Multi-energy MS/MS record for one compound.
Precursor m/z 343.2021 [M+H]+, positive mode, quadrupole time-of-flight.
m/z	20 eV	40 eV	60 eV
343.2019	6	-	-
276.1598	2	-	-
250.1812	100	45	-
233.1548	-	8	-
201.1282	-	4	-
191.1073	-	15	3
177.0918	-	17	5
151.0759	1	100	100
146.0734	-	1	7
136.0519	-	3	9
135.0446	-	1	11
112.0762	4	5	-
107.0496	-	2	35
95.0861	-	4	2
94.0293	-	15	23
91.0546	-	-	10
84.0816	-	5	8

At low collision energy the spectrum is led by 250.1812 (C15H24NO2+); at high energy, 151.0759 (C9H11O2+) takes over.
Assign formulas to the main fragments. 250.1812 C15H24NO2+; 191.1073 C12H15O2+; 177.0918 C11H13O2+; 151.0759 C9H11O2+; 135.0446 C8H7O2+; 107.0496 C7H7O+; 94.0293 C5H4NO+; 91.0546 C7H7+. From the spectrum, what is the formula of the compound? C20H26N2O3. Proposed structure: COc1ccc(CCC2CCCCN2C(=O)c2ccc[nH]2)cc1OC. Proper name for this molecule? 2-[2-(3,4-dimethoxyphenyl)ethyl]-1-(1H-pyrrole-2-carbonyl)piperidine.
